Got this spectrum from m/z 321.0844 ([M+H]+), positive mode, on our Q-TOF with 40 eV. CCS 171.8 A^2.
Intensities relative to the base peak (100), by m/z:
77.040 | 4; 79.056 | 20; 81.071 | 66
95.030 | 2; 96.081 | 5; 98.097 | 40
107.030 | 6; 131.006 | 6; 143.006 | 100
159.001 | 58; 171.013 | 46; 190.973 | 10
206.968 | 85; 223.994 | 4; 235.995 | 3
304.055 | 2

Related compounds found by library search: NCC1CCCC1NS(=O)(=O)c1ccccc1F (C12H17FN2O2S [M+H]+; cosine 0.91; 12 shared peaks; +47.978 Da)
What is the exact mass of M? 320.0762
Deduce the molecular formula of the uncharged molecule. C13H18ClFN2O2S
Major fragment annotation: 206.968 C7H5ClFO2S+; 143.006 C7H5ClF+; 81.071 C6H9+
What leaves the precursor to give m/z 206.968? C6H14N2
Translate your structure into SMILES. Cc1cc(S(=O)(=O)NC2CCCCC2N)c(Cl)cc1F
